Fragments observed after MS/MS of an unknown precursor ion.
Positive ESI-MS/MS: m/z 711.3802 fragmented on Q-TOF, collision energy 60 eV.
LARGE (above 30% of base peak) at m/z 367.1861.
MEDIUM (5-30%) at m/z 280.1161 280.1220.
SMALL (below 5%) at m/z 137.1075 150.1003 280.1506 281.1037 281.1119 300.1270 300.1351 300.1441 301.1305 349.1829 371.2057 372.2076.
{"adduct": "[2M+Na]+", "neutral_mass": "344.1961", "precursor_ion": "C34H48N12NaO4+", "fragments": "367.1861 C17H24N6NaO2+; 280.1161 C13H15N5NaO+", "formula": "C17H24N6O2", "rdbe": "9", "groups": "amide; alcohol; aniline nitrogen; piperidine; imidazole; pyrimidine", "smiles": "CN(C)C(=O)CC1(O)CCCN(c2ncnc3c2ncn3C2CC2)C1"}
